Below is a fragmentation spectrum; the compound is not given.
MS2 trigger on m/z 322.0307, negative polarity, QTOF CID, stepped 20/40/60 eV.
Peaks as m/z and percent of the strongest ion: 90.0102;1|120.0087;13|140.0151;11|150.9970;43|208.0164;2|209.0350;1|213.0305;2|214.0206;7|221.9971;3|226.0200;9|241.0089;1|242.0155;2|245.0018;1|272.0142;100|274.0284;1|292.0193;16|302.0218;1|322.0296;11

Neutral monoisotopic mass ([M-H]-): 322.0307 + 1.0073 = 323.0380 Da
85 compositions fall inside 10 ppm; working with C13H10FN3O4S (+1.1 ppm; RDBE 10).
Formulas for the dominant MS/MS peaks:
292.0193 C12H7FN3O3S-, loss of formaldehyde (CH2O)
150.9970 C6H3N2OS-, loss of C7H6FNO3
140.0151 C6H3FNO2-, loss of C7H6N2O2S
120.0087 C6H2NO2-, loss of C7H7FN2O2S
Which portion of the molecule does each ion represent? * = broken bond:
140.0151 *c1ccc([N+](=O)[O-])cc1F
120.0087 *c1ccc([N+](=O)[O-])cc1*
Structure: n1c(NC(=O)c2ccc([N+](=O)[O-])cc2F)sc2c1CCOC2 (C13H10FN3O4S).
